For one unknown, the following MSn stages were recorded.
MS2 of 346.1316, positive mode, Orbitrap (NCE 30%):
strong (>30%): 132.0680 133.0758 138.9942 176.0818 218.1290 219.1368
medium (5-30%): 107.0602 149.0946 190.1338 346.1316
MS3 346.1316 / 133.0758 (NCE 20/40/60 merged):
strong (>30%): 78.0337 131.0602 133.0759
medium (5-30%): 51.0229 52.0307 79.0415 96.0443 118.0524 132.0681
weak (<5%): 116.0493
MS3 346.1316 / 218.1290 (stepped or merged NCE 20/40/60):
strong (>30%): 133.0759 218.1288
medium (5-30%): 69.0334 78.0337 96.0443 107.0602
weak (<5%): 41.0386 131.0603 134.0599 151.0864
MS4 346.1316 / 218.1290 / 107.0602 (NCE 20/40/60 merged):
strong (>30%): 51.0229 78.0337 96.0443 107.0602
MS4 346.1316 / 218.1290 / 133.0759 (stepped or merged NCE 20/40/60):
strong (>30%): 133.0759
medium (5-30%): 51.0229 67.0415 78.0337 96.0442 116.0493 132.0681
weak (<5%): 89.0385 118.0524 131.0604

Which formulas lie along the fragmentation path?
C18H21ClN3O2+, minus C10H12ClNO2 gives C8H9N2+
C18H21ClN3O2+, minus C6H5ClO gives C12H16N3O+, minus C6H9NO gives C6H7N2+
C18H21ClN3O2+, minus C6H5ClO gives C12H16N3O+, minus C4H7NO gives C8H9N2+
Adduct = [M+H]+
Formula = C18H20ClN3O2
Smiles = CC(C)(Oc1ccc(Cl)cc1)C(=O)NC1CN(c2ccccn2)C1
